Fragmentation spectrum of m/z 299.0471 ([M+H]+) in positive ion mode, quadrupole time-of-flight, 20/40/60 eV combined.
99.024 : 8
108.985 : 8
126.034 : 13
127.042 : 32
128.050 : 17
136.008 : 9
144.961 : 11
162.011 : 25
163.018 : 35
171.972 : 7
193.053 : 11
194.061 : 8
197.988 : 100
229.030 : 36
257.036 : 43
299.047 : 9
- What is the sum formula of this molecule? C12H12Cl2N4O
- Precursor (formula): C12H13Cl2N4O+
- Label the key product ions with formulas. 257.036 C10H11Cl2N4+; 144.961 C6H3Cl2+; 108.985 C6H2Cl+
- Structure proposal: CC(=O)N(C)Cc1cn(-c2cccc(Cl)c2Cl)nn1
